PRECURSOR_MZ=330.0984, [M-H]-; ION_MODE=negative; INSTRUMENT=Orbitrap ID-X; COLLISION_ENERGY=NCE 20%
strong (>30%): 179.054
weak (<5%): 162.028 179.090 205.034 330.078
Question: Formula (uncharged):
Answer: C13H13F4N5O
Question: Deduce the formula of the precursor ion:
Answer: C13H12F4N5O-
Question: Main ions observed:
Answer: 179.054 C5H6F3N4-
Question: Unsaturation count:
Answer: 8
Question: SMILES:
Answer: Cc1cccc(NC(=O)NC(C)c2nc(C(F)(F)F)n[nH]2)c1F
